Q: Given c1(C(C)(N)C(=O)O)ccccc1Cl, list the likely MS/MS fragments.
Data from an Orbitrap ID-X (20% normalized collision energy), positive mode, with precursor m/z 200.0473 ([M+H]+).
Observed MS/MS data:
[137.0152, 70] C8H6Cl+
[141.0102, 4] C7H6ClO+
[154.0418, 10] C8H9ClN+
[155.0258, 33] C8H8ClO+
[165.0102, 24] C9H6ClO+
[183.0208, 100] C9H8ClO2+
[200.0474, 5] C9H11ClNO2+
